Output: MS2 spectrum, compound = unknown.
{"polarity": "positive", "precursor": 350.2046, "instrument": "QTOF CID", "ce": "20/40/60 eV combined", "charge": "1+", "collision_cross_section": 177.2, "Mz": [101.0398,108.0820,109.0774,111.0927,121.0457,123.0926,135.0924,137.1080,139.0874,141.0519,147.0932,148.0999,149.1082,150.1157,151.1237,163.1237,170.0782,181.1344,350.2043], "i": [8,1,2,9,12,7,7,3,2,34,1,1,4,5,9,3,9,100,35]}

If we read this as [M+H]+, the neutral should be 350.2046 - 1.0073 = 349.1973 Da.
At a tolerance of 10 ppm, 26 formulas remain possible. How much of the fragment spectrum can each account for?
C16H26F3N3O2 -1.1 ppm, 95%
C19H25F2N3O +2.2 ppm, 100%
C16H29F2N3OS -7.5 ppm, 95%
C19H25F2N3O is favoured by the fragmentation data (+2.2 ppm; RDBE 8).
My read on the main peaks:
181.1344 C10H17N2O+, loss of C9H9F2N
170.0782 C9H10F2N+, loss of C10H16N2O
141.0519 C8H7F2+, loss of C11H19N3O
111.0927 C6H11N2+, loss of C13H15F2NO
Substructure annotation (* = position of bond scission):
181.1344 *C1CCOC1c1c(C)nn(C)c1C
170.0782 *CNC(C)c1cc(F)ccc1F
141.0519 *C(C)c1cc(F)ccc1F
111.0927 *c1c(C)nn(C)c1C
Compound: Cc1nn(C)c(C)c1C1OCCC1CNC(C)c1cc(F)ccc1F; Formula: C19H25F2N3O
